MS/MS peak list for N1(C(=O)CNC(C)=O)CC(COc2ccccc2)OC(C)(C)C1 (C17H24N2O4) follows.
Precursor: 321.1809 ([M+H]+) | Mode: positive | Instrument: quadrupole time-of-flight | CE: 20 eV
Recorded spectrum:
strong (>30%): 222.1495
medium (5-30%): 279.1709 303.1711 321.1814
weak (<5%): 100.0399 133.0661
